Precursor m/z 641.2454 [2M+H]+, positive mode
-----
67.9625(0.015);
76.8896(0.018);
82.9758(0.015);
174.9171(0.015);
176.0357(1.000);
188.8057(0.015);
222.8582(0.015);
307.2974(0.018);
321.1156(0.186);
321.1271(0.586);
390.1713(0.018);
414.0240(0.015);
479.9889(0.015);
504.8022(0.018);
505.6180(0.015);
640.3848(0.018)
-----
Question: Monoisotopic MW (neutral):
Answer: 320.1195
Question: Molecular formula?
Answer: C16H20N2O3S
Question: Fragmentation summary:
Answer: 176.0357 C9H6NO3+
Question: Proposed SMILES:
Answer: CCSC1CCCC1NC(=O)c1cccc2c1NC(=O)CO2
Question: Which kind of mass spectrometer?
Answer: Bruker timsTOF Pro 2
Question: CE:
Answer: 40 eV
Question: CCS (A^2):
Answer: 229.7
